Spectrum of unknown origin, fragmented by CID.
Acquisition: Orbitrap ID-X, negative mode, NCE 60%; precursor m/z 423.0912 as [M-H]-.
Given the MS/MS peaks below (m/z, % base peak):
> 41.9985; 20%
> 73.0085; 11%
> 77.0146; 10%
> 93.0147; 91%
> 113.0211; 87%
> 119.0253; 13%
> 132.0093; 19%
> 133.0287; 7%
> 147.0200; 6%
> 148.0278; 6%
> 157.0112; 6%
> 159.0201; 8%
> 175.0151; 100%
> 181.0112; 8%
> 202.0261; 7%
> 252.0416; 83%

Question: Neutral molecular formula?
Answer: C21H14F2N4O4
Question: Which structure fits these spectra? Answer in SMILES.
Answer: COc1ccc(-c2noc(-c3ccc(NC(=O)c4cc(F)cc(F)c4)cc3O)n2)cn1
